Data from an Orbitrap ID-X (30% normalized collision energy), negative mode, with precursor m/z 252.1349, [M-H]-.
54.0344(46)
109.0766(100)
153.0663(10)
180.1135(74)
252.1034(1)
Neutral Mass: 253.1426
Formula: C12H19N3O3
Fragments: 180.1135 C9H14N3O-; 109.0766 C6H9N2-; 54.0344 C3H4N-
Smiles: CCc1cc(C(=O)N(CC)CCC(=O)O)n(C)n1
